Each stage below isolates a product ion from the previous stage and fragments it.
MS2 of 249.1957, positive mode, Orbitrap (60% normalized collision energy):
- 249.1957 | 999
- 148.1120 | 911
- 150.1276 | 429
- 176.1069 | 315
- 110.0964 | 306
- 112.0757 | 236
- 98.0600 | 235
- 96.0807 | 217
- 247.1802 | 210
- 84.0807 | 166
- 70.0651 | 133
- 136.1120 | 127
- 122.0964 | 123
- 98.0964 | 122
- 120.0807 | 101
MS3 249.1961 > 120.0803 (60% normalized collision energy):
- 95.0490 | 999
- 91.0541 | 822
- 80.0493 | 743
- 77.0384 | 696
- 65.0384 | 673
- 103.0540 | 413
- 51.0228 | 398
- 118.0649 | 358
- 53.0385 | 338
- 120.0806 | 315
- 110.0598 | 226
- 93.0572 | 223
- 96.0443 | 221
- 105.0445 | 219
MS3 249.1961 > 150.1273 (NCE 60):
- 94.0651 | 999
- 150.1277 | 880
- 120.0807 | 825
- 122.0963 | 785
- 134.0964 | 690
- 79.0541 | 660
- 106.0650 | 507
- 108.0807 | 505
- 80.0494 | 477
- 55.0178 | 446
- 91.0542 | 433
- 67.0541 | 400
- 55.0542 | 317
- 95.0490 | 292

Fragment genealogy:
C15H25N2O+ -(C7H15NO)-> C8H10N+
C15H25N2O+ -(C5H9NO)-> C10H16N+
{"adduct": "[M+H]+", "formula": "C15H24N2O", "smiles": "O=C1CCCC2C3CCCN4CCCC(CN12)C34"}
